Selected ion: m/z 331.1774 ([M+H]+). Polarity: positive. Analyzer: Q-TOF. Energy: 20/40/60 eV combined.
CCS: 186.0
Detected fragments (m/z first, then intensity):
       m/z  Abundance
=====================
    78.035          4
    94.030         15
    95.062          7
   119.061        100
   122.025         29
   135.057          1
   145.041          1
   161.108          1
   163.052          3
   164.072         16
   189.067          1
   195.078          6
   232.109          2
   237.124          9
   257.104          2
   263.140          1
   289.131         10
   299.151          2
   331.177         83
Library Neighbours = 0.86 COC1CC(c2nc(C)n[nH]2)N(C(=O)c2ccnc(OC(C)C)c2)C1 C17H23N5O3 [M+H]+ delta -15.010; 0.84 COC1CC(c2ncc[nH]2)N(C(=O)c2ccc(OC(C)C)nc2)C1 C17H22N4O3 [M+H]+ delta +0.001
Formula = C17H22N4O3
Neutral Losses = C3H6 (propene) to 289.131
Name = 4-[(4R)-2-(1H-imidazol-2-yl)-4-methoxypyrrolidine-1-carbonyl]-2-(propan-2-yloxy)pyridine
Smiles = COC1CC(c2ncc[nH]2)N(C(=O)c2ccnc(OC(C)C)c2)C1
